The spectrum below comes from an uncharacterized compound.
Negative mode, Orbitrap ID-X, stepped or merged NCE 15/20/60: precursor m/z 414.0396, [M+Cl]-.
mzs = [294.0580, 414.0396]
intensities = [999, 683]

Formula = C21H17NO2S2
Smiles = C(=O)(NCC(O)(c1ccsc1)c1cccs1)c1cccc2ccccc12
